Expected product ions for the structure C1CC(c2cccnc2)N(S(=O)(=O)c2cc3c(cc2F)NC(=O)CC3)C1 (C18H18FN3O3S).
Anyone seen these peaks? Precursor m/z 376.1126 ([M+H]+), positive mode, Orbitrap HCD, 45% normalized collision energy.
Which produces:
low [below 5%]: 119.0727 [C8H9N+]
mid [5-30%]: 70.0649 [C4H8N+]; 93.0571 [C6H7N+]; 106.0649 [C7H8N+]; 119.0602 [C7H7N2+]; 130.0650 [C9H8N+]; 132.0806 [C9H10N+]; 148.0993 [C9H12N2+]; 149.1072 [C9H13N2+]; 164.0504 [C9H7FNO+]; 180.0454; 228.0125 [C9H7FNO3S+]; 376.1121 [C18H19FN3O3S+]
high [above 30% of base peak]: 105.0445 [C6H5N2+]; 120.0680 [C7H8N2+]; 147.0915 [C9H11N2+]
